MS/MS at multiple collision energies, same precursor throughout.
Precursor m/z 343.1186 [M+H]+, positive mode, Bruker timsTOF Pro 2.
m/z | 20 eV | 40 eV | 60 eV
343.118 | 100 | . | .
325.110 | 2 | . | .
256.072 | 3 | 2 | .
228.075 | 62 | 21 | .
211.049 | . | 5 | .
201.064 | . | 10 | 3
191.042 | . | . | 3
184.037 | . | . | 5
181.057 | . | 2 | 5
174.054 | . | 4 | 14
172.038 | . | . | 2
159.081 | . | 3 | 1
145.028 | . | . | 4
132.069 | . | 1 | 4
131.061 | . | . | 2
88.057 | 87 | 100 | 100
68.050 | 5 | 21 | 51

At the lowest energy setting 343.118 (C15H15F4N4O+) is the base peak; at the highest, 88.057 (C4H7FN+) is.
1. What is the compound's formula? C15H14F4N4O
2. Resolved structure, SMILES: O=C(Nc1cnn(-c2ccc(C(F)(F)F)cc2)c1)C1CC(F)CN1
